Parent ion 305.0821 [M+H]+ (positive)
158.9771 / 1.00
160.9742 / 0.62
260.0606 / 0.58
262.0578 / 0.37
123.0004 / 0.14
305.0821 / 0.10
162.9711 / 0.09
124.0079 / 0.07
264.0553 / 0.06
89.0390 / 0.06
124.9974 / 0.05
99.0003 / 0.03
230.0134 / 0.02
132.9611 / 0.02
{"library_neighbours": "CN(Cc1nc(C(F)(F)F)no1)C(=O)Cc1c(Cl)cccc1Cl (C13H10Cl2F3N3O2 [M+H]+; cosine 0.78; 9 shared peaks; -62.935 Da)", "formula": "C13H18Cl2N2O2", "precursor_ion": "C13H19Cl2N2O2+", "fragments": "260.0606 C12H16Cl2NO+, 158.9771 C7H5Cl2+, 124.0079 C7H5Cl+, 123.0004 C7H4Cl+, 89.0390 C7H5+", "neutral_losses": "CH3NO (formamide (or NH3 + CO)) to 260.0606", "smiles": "COCCN(Cc1cc(Cl)ccc1Cl)C(C)C(N)=O", "name": "2-{[(2,5-dichlorophenyl)methyl](2-methoxyethyl)amino}propanamide", "instrument": "Bruker timsTOF Pro 2", "collision_energy": "stepped 20/40/60 eV", "ccs": "163.1"}
